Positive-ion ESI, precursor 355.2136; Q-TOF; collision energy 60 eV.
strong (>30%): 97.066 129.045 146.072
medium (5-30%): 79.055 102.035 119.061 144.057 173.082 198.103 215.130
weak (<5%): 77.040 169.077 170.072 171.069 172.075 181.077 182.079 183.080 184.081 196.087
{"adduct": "[M+H]+", "formula": "C20H26N4O2", "smiles": "O=C(CCC1CCCOC1)Nc1nc2ccccc2nc1N1CCCC1"}
